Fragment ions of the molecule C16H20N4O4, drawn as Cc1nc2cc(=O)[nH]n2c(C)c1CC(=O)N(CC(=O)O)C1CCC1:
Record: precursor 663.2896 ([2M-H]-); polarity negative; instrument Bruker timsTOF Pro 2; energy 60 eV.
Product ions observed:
x 287.1510 relInt 0.04 label C15H19N4O2- | x 202.0626 relInt 1.00 label C10H8N3O2- | x 174.0656 relInt 0.17 label C9H8N3O- | x 159.0524 relInt 0.03 | x 147.0560 relInt 0.08 label C8H7N2O- | x 128.0723 relInt 0.77 label C6H10NO2- | x 100.0404 relInt 0.02 label C4H6NO2-
CCS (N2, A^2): 255.7
